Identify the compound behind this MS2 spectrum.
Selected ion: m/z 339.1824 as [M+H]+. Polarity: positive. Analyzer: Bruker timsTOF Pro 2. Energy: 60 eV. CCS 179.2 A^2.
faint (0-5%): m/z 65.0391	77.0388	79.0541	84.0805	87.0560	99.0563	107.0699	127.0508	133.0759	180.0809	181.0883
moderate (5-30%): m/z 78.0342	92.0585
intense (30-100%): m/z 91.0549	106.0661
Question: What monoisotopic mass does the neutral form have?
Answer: 338.1743
Question: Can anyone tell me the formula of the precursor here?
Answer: C19H23N4O2+
Question: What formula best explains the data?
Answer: C19H22N4O2
Question: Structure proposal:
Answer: CC(c1ccccn1)N(CC(=O)N1CCNC1=O)Cc1ccccc1
